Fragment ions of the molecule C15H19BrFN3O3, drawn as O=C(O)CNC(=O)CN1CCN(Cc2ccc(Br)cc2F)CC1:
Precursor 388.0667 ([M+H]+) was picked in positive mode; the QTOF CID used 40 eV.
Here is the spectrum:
-----
70.0653	13 C4H8N+
84.0687	12 C4H8N2+
97.0757	23 C5H9N2+
99.0922	30 C5H11N2+
186.9555	100 C7H5BrF+
285.0402	37 C12H15BrFN2+
-----
Collision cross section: 176.8
